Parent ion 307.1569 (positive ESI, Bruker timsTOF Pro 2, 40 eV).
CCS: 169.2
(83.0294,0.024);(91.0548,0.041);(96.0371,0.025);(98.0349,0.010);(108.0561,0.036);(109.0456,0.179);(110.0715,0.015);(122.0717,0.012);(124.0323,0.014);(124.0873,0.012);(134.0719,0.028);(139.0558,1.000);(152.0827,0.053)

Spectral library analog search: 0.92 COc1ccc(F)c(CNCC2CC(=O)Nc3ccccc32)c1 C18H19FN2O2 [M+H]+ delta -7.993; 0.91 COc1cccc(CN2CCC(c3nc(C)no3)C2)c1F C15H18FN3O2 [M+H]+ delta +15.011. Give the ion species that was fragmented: [M+H]+. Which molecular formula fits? C15H19FN4O2. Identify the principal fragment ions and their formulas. 139.0558 C8H8FO+, 109.0456 C7H6F+, 108.0561 C5H6N3+, 91.0548 C7H7+. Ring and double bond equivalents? 8. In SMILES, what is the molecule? COc1ccc(F)c(CNCC2CCC(c3ncn[nH]3)O2)c1. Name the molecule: [(2-fluoro-5-methoxyphenyl)methyl]({[(2R,5S)-5-(1H-1,2,4-triazol-5-yl)oxolan-2-yl]methyl})amine.
